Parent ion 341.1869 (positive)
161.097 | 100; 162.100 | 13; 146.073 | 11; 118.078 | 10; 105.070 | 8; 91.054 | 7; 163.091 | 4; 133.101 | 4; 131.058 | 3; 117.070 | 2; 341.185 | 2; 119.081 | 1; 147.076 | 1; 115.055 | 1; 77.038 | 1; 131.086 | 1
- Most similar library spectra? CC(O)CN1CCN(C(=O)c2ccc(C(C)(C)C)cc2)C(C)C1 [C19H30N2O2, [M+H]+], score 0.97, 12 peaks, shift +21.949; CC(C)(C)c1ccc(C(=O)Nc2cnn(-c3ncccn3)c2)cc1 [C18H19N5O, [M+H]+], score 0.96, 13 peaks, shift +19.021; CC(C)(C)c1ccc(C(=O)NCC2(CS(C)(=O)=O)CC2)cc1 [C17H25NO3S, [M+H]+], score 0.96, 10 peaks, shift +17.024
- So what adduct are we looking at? [M+H]+
- What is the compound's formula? C20H24N2O3
- Label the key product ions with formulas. 161.097 C11H13O+; 146.073 C10H10O+; 133.101 C10H13+; 118.078 C9H10+
- Loss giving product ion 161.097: C9H12N2O2
- Functional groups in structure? amide; methoxy; benzene ring
- Tentative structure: COCC(=O)Nc1ccccc1NC(=O)c1ccc(C(C)(C)C)cc1
- Instrument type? Bruker timsTOF Pro 2
- Collision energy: stepped 20/40/60 eV
- Collision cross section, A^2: 189.7
